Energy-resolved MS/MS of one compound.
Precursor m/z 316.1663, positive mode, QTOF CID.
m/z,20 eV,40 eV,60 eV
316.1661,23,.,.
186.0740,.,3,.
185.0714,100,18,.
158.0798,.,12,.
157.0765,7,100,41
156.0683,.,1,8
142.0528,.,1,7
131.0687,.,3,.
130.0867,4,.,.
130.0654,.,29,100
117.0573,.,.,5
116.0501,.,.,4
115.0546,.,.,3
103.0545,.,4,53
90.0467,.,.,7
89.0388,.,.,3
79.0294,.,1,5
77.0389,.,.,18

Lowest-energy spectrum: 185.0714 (C11H9N2O+) on top. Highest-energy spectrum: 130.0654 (C9H8N+) on top.
Q: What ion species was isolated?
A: [M+H]+
Q: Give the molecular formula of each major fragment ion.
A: 185.0714 C11H9N2O+; 157.0765 C10H9N2+; 130.0654 C9H8N+; 103.0545 C8H7+; 77.0389 C6H5+
Q: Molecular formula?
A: C17H21N3O3
Q: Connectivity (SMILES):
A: COC1CC(CO)N(Cc2ccc(Oc3cnccn3)cc2)C1
